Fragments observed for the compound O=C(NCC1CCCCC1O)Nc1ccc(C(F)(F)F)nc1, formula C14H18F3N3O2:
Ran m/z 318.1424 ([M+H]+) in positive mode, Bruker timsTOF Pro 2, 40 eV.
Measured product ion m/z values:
95.0861 ... 7.6 <C7H11+>, 112.1126 ... 3.9 <C7H14N+>, 143.0420 ... 57.5 <C6H5F2N2+>, 163.0485 ... 26.2 <C6H6F3N2+>, 169.0213 ... 82.9 <C7H3F2N2O+>, 189.0277 ... 100.0 <C7H4F3N2O+>
Collision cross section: 172.1
